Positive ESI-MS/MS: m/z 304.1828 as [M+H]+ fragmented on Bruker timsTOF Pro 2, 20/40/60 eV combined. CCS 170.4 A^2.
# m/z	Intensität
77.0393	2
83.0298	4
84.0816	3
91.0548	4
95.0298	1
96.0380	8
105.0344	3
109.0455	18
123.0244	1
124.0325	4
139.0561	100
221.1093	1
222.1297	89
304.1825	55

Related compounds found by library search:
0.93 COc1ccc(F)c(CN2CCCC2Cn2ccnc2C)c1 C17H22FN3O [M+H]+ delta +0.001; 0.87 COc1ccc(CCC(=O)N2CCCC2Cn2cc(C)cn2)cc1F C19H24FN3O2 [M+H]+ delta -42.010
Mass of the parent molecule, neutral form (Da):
303.1747
Chemical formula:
C17H22FN3O
Determine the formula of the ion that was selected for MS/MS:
C17H23FN3O+
Which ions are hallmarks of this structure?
109.0455 = fluorobenzyl; 84.0816 = tetrahydropyridinium (piperidine type)
functional_groups:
methoxy, tertiary amine, benzene ring, piperidine, pyrazole, aryl fluoride
Best-matching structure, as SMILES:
C1CC(n2cc(C)cn2)CN(Cc2cccc(OC)c2F)C1
Which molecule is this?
1-[(2-fluoro-3-methoxyphenyl)methyl]-3-(4-methyl-1H-pyrazol-1-yl)piperidine
